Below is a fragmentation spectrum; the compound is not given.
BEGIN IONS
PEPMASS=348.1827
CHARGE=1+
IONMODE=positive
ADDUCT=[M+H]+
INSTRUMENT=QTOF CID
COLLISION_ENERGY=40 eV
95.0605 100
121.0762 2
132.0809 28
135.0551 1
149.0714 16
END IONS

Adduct [M+H]+ -> M = 348.1827 - 1.0073 = 347.1754 Da
Formula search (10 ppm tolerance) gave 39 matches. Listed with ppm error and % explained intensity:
C17H22FN5O2 -0.9 ppm, 100%
C20H21N5O +2.3 ppm, 100%
C15H21F4N5 +6.1 ppm, 100%
Fragment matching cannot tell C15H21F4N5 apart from C20H21N5O; the correct formula is C20H21N5O (+2.3 ppm, RDBE 13).
Assigned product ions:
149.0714 C8H9N2O+, loss of C12H13N3
95.0605 C5H7N2+, loss of C15H15N3O
Explained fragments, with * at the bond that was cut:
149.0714 *CN(C)c1ncccc1C(*)=O
95.0605 *Cc1cnn(C)c1
Pretty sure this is 3-(2,3-dihydro-1H-indole-1-carbonyl)-N-methyl-N-[(1-methyl-1H-pyrazol-4-yl)methyl]pyridin-2-amine, C20H21N5O, SMILES c1ccc2c(c1)CCN2C(=O)c1cccnc1N(C)Cc1cnn(C)c1.
